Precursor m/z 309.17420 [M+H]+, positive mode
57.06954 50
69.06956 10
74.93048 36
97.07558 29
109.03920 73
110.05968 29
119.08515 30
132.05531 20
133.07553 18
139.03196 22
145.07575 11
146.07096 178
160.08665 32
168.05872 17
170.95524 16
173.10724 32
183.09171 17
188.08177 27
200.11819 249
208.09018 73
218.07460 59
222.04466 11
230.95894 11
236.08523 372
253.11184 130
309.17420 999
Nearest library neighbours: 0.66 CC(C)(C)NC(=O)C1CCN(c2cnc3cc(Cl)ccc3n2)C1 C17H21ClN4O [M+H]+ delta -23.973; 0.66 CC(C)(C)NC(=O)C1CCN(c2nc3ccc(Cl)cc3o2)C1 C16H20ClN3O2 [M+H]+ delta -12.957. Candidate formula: C15H24N4OS. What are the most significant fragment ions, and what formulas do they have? 253.11184 C11H17N4OS+; 236.08523 C11H14N3OS+; 146.07096 C8H8N3+. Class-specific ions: 57.06954 = butyl cation. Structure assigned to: N-tert-butyl-1-[6-methyl-2-(methylsulfanyl)pyrimidin-4-yl]pyrrolidine-3-carboxamide. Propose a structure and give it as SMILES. CSc1nc(C)cc(N2CCC(C(=O)NC(C)(C)C)C2)n1. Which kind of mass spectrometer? Orbitrap ID-X. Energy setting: NCE 20/45/60 merged.
